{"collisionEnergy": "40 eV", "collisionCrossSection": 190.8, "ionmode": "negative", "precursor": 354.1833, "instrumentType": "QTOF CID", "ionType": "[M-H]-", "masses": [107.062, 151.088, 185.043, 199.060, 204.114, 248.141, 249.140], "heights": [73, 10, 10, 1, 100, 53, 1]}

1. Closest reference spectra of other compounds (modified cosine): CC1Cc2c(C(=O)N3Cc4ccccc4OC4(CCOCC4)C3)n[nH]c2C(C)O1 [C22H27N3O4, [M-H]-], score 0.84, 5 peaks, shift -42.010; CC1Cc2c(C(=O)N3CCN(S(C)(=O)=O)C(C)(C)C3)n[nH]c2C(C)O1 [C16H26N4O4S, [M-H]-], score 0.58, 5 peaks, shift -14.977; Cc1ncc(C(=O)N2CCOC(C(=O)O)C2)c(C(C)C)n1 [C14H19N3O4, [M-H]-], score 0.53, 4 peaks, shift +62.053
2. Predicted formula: C20H25N3O3
3. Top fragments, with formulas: 248.141 C13H18N3O2-, 204.114 C11H14N3O-, 107.062 C6H7N2-
4. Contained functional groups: amide, benzene ring, pyrazole
5. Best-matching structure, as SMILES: CC1Cc2c(C(=O)N3Cc4ccccc4OC(C)(C)C3)n[nH]c2C(C)O1
